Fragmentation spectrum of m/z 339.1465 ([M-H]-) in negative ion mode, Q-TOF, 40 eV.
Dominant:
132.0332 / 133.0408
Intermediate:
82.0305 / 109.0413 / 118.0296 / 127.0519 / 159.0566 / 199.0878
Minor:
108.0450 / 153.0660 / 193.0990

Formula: C18H20N4O3
Precursor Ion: C18H19N4O3-
Smiles: O=C1CCC(C(=O)NC2CC3(C2)CC3Nc2nc3ccccc3o2)N1
